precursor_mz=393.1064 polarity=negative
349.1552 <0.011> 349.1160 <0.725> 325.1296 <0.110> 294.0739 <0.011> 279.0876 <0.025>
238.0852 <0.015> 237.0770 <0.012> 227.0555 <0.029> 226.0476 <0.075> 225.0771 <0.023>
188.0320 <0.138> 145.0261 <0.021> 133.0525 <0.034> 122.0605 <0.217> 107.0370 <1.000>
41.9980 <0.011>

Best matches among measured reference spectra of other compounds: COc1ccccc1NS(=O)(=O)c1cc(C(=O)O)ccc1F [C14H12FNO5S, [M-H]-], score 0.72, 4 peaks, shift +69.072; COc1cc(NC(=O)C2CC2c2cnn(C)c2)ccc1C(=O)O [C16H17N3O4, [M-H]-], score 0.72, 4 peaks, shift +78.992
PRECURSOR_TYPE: [M-H]-
Candidate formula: C19H17F3N2O4
Product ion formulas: 349.1160 C18H16F3N2O2-; 133.0525 C8H7NO-; 122.0605 C7H8NO-; 107.0370 C6H5NO-
Identify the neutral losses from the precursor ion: CO2 (carbon dioxide) to 349.1160
Moieties: amide; methoxy; carbamate; benzene ring; trifluoromethyl
Structure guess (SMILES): COc1ccc(N2CC(CNC(=O)c3cccc(C(F)(F)F)c3)OC2=O)cc1
MS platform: Orbitrap ID-X
Which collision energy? NCE 15/20/60 merged
